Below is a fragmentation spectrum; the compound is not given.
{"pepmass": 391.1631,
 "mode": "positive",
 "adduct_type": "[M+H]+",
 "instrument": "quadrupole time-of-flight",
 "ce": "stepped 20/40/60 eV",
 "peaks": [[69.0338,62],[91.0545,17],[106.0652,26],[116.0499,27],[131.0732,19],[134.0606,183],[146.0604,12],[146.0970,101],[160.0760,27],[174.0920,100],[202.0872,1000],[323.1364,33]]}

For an [M+H]+ ion, the uncharged species has mass 391.1631 - 1.0073 = 390.1558 Da.
Formula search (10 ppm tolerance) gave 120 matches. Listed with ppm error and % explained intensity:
C21H21F3N2O2 +0.8 ppm, 100%
C14H21F3N8S -1.0 ppm, 100%
C19H18N8O2 +1.4 ppm, 100%
C15H23FN4O7 +1.9 ppm, 100%
Equal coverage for C21H21F3N2O2 and C19H18N8O2 in the MS/MS; the formula we report is C21H21F3N2O2 (+0.8 ppm, RDBE 11).
Fragment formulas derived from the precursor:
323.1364 C17H18F3N2O+, loss of C4H4O
202.0872 C12H12NO2+, loss of C9H10F3N
146.0970 C10H12N+, loss of C11H10F3NO2
69.0338 C4H5O+, loss of C17H17F3N2O
Explained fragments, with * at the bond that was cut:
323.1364 *N(C)c1ccccc1C(=O)NCCc1ccc(C(F)(F)F)cc1
202.0872 *C(=O)c1ccccc1N(C)C(=O)C1CC1
69.0338 *C(=O)C1CC1
Confirmed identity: 2-(N-methylcyclopropaneamido)-N-{2-[4-(trifluoromethyl)phenyl]ethyl}benzamide, C21H21F3N2O2, CN(C(=O)C1CC1)c1ccccc1C(=O)NCCc1ccc(C(F)(F)F)cc1
